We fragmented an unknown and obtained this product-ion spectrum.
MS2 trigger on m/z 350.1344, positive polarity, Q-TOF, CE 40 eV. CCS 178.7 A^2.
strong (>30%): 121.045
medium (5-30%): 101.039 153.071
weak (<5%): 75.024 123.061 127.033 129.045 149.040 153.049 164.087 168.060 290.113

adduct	[M+H]+
formula	C17H20FN3O2S
rdbe	9
smiles	COC(C)(C(=O)N1CCN(c2nccs2)CC1)c1ccccc1F
